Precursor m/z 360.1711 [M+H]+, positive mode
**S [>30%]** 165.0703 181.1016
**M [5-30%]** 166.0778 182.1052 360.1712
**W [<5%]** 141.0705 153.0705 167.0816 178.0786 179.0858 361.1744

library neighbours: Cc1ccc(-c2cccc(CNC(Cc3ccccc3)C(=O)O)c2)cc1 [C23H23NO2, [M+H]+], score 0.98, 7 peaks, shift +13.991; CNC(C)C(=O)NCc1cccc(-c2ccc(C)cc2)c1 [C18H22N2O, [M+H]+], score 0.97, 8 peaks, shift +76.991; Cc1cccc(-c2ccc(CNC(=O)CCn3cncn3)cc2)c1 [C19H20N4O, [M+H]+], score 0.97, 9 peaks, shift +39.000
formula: C22H21N3O2
smiles: O=C(NCc1cccc(-c2cccc(C)c2)c1)c1cc(=O)[nH]c(C2CC2)n1
name: 2-cyclopropyl-N-({3'-methyl-[1,1'-biphenyl]-3-yl}methyl)-6-oxo-1,6-dihydropyrimidine-4-carboxamide
instrument: Bruker timsTOF Pro 2
collision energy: stepped 20/40/60 eV
ccs: 204.4
